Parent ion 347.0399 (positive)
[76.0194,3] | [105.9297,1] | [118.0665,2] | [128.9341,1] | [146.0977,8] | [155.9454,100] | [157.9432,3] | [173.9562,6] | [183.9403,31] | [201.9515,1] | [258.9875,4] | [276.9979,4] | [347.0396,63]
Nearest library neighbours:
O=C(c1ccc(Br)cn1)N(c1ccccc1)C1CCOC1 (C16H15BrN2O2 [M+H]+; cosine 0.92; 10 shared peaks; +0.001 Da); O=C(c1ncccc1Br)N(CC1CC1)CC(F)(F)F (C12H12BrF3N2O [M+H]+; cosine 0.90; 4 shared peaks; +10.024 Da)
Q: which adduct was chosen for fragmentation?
[M+H]+
Formula:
C16H15BrN2O2
Which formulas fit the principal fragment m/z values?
183.9403 C6H3BrNO+; 155.9454 C5H3BrN+; 146.0977 C10H12N+
Molecular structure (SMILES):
O=C(c1ncccc1Br)N(c1ccccc1)C1CCOC1
Which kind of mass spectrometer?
Bruker timsTOF Pro 2
Collision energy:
stepped 20/40/60 eV
CCS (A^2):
161.4
